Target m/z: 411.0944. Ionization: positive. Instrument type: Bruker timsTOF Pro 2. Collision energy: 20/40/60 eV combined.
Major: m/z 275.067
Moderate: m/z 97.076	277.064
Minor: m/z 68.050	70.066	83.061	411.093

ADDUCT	[M+H]+
NEUTRAL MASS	410.0860
PRECURSOR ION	C17H17F2N4O4S+
FORMULA	C17H16F2N4O4S
RDBE	11
SMILES	O=S(=O)(c1cc(F)ccc1F)N1CCN(Cc2nc(-c3ccco3)no2)CC1
